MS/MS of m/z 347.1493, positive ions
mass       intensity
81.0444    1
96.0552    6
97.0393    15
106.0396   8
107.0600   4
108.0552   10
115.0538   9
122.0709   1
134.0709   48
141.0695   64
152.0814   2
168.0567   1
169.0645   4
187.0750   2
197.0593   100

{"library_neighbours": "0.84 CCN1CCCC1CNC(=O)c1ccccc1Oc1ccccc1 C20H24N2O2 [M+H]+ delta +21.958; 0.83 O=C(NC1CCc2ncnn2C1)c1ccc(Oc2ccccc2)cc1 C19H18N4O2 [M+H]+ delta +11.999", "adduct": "[M+H]+", "candidate_formulas": "C9H20F2N6O6 (+2.3 ppm), C20H18N4O2 (-2.8 ppm), C9H23FN6O5S (-4.2 ppm), C17H27FO2S2 (-4.7 ppm), C11H25F2N4O2PS (+4.7 ppm); 37 CHNOPSFCl formulas within 5 ppm", "formula": "C20H18N4O2", "smiles": "O=C(c1ccc(Oc2ccccc2)cc1)N1CC(Nc2ncccn2)C1", "instrument": "Orbitrap ID-X", "collision_energy": "NCE 60"}
